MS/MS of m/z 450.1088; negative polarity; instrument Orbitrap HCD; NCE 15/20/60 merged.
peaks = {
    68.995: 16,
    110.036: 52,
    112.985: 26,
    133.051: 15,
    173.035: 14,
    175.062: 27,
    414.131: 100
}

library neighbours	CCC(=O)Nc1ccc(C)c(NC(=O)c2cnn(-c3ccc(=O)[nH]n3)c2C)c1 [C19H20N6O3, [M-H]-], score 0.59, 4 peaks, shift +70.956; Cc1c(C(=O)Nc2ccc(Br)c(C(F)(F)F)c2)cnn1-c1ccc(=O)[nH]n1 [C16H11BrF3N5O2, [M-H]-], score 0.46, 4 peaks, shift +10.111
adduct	[M+Cl]-
formula	C21H17N7O3
neutral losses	ClH (hydrogen chloride) to 414.131
smiles	Cc1c(C(=O)Nc2cccc(C(=O)Nc3ccncc3)c2)cnn1-c1ccc(=O)[nH]n1
